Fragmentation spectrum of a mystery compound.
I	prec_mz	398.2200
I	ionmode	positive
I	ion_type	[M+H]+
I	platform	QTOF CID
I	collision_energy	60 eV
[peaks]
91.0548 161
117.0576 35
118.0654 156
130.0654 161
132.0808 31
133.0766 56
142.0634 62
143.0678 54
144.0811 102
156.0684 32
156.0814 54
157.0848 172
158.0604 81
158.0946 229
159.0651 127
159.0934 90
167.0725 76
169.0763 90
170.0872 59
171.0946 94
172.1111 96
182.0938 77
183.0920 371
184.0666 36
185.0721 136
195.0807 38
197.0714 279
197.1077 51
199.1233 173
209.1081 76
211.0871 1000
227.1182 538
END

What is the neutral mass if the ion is [M+H]+? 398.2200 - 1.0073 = 397.2127 Da.
For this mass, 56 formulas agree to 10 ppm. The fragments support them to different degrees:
C21H27N5O3 +3.4 ppm, 96%
C18H31N5O3S -5.1 ppm, 96%
C16H25F2N9O -5.8 ppm, 89%
Coverage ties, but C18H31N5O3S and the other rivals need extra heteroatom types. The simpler C21H27N5O3 is right (+3.4 ppm; RDBE 11).
Annotated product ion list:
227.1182 C14H15N2O+, loss of C7H13N3O2
211.0871 C13H11N2O+, loss of C8H17N3O2
199.1233 C13H15N2+, loss of C8H13N3O3
197.0714 C12H9N2O+, loss of C9H19N3O2
185.0721 C11H9N2O+, loss of C10H19N3O2
183.0920 C12H11N2+, loss of C9H17N3O3
91.0548 C7H7+, loss of C14H21N5O3
These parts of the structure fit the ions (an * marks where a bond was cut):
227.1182 *C(=O)c1cnn(-c2ccc(C)cc2)c1C(C)C
199.1233 *c1cnn(-c2ccc(C)cc2)c1C(C)C
185.0721 *C(=O)c1cnn(-c2ccc(C)cc2)c1*
91.0548 *c1ccc(C)cc1
Spectrum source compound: COCCc1noc(CN(C)C(=O)c2cnn(-c3ccc(C)cc3)c2C(C)C)n1, C21H27N5O3.
